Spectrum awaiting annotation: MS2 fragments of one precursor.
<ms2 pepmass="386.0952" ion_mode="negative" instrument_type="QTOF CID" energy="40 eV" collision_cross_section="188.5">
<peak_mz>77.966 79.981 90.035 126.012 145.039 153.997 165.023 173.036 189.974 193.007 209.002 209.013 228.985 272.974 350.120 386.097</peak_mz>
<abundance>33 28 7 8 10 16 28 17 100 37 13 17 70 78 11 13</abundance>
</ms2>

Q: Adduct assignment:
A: [M-H]-
Q: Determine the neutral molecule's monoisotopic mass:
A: 387.1020
Q: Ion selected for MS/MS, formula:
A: C16H21ClN3O4S-
Q: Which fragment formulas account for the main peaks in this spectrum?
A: 272.974 C9H6ClN2O4S-; 228.985 C8H6ClN2O2S-; 193.007 C8H5N2O2S-; 189.974 C6H5ClNO2S-; 77.966 NO2S-
Q: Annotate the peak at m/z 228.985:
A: C8H6ClN2O2S-
Q: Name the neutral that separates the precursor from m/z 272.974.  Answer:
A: C7H15N
Q: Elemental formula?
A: C16H22ClN3O4S
Q: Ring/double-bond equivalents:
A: 7
Q: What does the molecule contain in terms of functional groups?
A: amide; sulfonamide; benzene ring; aryl chloride
Q: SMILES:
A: CN(C(=O)CNC(=O)c1ccc(Cl)c(S(N)(=O)=O)c1)C1CCCCC1
